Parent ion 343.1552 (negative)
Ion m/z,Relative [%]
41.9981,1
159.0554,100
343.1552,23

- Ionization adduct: [M-H]-
- Which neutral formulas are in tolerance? C13H24N6O3S (-1.7 ppm), C15H25ClN4O3 (+2.8 ppm), C14H25N4O4P (+3.3 ppm), C21H20N4O (-3.6 ppm); 25 CHNOPSFCl formulas within 5 ppm
- Formula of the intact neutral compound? C21H20N4O
- Report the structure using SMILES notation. Cn1nccc1-c1ccc(CCNC(=O)c2cc3ccccc3[nH]2)cc1
- MS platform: Orbitrap ID-X
- CE: NCE 20
